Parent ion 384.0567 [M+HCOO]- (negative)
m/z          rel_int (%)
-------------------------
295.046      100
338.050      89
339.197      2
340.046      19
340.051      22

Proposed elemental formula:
C14H18BrN3O2
Which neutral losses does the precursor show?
CH2O2 (formic acid from the adduct) to 338.050
SMILES:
Cc1ccc(CC(=O)NC2CCN(C(N)=O)C2)cc1Br
Instrument:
Bruker timsTOF Pro 2
Which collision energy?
20 eV
Collision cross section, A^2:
183.2
